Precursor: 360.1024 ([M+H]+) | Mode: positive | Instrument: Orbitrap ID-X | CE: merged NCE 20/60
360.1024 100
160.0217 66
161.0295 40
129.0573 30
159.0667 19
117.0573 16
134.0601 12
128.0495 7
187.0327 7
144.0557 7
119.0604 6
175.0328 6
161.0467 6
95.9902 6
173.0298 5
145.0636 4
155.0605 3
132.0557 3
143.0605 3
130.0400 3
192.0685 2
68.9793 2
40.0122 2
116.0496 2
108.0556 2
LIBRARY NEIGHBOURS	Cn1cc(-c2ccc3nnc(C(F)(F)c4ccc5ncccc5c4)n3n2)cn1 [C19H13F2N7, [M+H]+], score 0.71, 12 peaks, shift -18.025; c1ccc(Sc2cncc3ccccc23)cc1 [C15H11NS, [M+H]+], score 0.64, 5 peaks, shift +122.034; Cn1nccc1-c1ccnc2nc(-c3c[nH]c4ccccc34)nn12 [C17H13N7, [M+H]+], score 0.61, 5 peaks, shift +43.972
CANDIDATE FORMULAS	C18H13N7S (-0.5 ppm), C20H16F3NS (-1.2 ppm), C25H13NO2 (+1.4 ppm), C17H14F5NO2 (+1.8 ppm), C11H19F2N3O6S (-3.2 ppm); 49 CHNOPSFCl formulas within 5 ppm
FORMULA	C18H13N7S
CLASS	Thioethers / Aryl thioethers
SMILES	Cn1cc(-c2ccc3nnc(Sc4ccc5ncccc5c4)n3n2)cn1
